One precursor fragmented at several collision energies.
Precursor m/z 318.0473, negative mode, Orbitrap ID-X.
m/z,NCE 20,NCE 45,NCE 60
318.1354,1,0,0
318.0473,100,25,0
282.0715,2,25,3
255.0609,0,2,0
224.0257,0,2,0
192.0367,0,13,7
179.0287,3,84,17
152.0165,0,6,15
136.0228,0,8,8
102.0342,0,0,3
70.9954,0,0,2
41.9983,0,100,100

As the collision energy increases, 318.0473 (C15H13ClN3OS-) gives way to 41.9983 (CNO-) as the dominant ion.
Q: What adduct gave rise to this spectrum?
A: [M-H]-
Q: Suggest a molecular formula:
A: C15H14ClN3OS
Q: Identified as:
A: 2-[(2-chloroanilino)methyl]-5,6-dimethylthieno[2,3-d]pyrimidin-4(3H)-one
Q: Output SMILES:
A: c12c(C)c(C)sc1nc(CNc1ccccc1Cl)[nH]c2=O
